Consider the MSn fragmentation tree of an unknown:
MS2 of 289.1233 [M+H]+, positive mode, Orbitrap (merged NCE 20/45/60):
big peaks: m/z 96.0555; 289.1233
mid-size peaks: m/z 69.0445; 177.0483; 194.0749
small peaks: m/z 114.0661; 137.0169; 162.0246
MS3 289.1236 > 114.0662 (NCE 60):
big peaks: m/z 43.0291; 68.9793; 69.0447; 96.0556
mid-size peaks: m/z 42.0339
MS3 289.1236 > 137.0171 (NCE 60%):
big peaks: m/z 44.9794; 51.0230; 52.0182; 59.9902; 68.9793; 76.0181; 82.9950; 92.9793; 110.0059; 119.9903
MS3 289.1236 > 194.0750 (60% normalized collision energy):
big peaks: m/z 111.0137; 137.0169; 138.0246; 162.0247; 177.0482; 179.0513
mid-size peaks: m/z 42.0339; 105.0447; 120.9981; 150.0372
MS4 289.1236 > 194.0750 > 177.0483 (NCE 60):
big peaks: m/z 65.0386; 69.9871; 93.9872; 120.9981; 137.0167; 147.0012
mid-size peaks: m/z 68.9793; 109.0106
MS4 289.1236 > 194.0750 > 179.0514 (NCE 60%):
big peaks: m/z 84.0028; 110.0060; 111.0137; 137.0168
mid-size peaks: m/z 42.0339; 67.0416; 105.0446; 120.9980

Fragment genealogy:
C13H17N6S+ -(C4H5N3)-> C9H12N3S+ -(H3N)-> C9H9N2S+
C13H17N6S+ -(C4H5N3)-> C9H12N3S+ -(CH3)-> C8H9N3S+
{"formula": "C13H16N6S", "smiles": "CCc1cc2c(NCc3cnn(C)n3)nc(C)nc2s1", "name": "6-ethyl-2-methyl-N-[(2-methyl-2H-1,2,3-triazol-4-yl)methyl]thieno[2,3-d]pyrimidin-4-amine"}
